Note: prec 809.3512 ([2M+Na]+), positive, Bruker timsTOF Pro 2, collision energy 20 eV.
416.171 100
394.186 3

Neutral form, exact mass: 393.1801. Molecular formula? C21H23N5O3. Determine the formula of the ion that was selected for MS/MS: C42H46N10NaO6+.
